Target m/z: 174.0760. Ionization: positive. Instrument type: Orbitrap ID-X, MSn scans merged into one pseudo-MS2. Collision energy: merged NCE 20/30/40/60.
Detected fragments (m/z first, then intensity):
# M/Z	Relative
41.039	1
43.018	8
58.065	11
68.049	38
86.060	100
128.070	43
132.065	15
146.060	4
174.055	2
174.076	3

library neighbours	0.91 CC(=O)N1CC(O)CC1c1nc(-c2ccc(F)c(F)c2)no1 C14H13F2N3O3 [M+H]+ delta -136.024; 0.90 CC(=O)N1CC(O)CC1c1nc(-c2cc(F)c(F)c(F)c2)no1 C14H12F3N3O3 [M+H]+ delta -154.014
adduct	[M+H]+
neutral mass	173.0688
candidate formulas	C7H11NO4 (-0.5 ppm)
formula	C7H11NO4
class	Organic acids and derivatives > Carboxylic acids and derivatives > Amino acids, peptides, and analogues
smiles	N1(C(C)=O)CC(O)CC1C(=O)O
